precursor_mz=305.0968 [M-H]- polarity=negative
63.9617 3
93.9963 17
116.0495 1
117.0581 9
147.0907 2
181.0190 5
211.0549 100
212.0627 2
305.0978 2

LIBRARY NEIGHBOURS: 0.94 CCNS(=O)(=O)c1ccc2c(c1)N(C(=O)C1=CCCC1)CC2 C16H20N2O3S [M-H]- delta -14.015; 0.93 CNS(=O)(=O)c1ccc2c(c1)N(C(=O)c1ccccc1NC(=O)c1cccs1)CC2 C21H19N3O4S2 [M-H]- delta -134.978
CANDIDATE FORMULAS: C9H17F3N2O6 (+0.7 ppm), C15H18N2O3S (+0.9 ppm), C8H18N8OS2 (-1.4 ppm); 51 CHNOPSFCl formulas within 10 ppm
FORMULA: C15H18N2O3S
SMILES: CNS(=O)(=O)c1ccc2c(c1)N(C(=O)C1=CCCC1)CC2
INSTRUMENT: Bruker timsTOF Pro 2
COLLISION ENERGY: stepped 20/40/60 eV
CCS: 172.0
